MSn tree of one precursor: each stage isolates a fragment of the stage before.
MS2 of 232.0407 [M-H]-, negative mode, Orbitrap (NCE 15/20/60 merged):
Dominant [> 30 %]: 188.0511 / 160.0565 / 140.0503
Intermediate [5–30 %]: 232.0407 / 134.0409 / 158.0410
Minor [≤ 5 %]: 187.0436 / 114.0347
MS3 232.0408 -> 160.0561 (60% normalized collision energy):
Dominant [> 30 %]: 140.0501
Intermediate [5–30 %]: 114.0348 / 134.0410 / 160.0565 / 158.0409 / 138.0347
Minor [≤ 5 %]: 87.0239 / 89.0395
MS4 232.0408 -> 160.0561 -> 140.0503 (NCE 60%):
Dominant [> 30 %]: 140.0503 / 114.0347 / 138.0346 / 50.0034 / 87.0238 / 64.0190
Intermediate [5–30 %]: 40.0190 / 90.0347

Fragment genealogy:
C12H7FNO3- -(C2O3)-> C10H7FN- -(FH)-> C10H6N-
1. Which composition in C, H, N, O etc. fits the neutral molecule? C12H8FNO3
2. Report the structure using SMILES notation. Fc1cccc(-n2cc(C(=O)O)ccc2=O)c1
